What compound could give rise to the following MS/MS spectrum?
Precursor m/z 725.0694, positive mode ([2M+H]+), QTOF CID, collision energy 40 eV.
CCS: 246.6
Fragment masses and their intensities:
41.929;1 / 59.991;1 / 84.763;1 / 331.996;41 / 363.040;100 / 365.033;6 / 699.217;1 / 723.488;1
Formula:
C13H19BrN2O3S
Connectivity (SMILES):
CNC1CCCN(S(=O)(=O)c2cc(Br)ccc2OC)C1
